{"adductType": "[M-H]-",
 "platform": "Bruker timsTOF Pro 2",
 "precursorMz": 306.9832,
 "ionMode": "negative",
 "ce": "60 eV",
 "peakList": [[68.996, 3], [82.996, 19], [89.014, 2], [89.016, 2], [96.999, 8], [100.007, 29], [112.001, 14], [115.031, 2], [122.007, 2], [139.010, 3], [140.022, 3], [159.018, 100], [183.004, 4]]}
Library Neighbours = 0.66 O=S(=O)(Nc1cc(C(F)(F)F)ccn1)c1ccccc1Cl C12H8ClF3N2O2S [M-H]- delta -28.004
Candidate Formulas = C12H11ClF2OS2 (-1.0 ppm), C9H10Cl2N4O2S (+1.1 ppm), C10H7F3N2O2S2 (+1.2 ppm), C11H10ClFO5S (-5.4 ppm), C8H4F3N4O4P (-5.7 ppm); 80 CHNOPSFCl formulas within 10 ppm
Formula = C10H7F3N2O2S2
Fragments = 159.018 C6H2F3N2-; 139.010 C6HF2N2-; 82.996 C4H3S-
Smiles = O=S(=O)(Nc1cc(C(F)(F)F)ccn1)c1cccs1
